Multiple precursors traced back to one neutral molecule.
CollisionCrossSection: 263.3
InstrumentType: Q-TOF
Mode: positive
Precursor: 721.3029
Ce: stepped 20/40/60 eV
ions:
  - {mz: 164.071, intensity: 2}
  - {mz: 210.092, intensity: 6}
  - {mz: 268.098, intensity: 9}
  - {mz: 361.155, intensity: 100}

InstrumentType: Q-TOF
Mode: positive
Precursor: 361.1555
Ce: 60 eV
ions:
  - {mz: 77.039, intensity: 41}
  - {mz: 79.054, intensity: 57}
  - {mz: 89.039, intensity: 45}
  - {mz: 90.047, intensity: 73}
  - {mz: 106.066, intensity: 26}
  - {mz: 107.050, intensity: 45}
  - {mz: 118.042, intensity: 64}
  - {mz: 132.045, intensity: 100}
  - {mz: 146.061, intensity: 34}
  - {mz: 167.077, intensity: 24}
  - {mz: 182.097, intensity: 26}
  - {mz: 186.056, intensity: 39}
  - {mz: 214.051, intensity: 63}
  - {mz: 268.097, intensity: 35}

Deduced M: 360.1478 from 721.3029 as [2M+H]+, 360.1482 from 361.1555 as [M+H]+.
FORMULA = C22H20N2O3
FRAGMENTS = from the [M+H]+ precursor, 214.051 C12H8NO3+; 132.045 C8H6NO+; 118.042 C8H6O+; 90.047 C7H6+; 79.054 C6H7+
SMILES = O=C(Nc1ccccc1)c1ccc(CN2C(=O)C3CC=CCC3C2=O)cc1
